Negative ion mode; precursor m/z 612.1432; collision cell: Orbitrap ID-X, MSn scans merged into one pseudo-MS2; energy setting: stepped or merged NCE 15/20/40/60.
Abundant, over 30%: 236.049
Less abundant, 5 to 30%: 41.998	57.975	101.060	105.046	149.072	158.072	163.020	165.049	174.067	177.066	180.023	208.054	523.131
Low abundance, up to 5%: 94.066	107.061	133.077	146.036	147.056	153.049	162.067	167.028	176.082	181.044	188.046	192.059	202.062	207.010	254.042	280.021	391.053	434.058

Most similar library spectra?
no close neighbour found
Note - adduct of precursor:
[M+HCOO]-
Chemical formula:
C23H29N5O8S2
Assign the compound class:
Beta lactams
Detected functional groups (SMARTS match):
ester, amide, lactam, carbamate, thioether, thiazole
Candidate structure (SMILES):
CCC=C(C(=O)NC1C(=O)N2C(C(=O)OCOC(=O)C(C)(C)C)=C(COC(N)=O)CSC12)c1csc(N)n1
Which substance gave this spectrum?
Cefcapene pivoxil
